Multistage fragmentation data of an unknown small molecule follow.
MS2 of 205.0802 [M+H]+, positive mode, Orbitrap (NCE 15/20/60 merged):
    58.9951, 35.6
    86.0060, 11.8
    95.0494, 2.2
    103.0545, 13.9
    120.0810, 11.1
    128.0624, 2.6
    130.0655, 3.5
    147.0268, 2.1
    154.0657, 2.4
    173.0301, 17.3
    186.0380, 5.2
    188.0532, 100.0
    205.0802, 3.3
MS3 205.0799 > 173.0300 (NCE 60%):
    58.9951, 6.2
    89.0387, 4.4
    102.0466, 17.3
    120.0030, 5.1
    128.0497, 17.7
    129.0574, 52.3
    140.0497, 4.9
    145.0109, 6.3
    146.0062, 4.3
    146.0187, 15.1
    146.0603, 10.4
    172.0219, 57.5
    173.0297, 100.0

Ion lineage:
C11H13N2S+ -(CH6N)-> C10H7NS+
Formula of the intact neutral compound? C11H12N2S. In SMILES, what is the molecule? NC(Cc1ccccc1)c1nccs1.
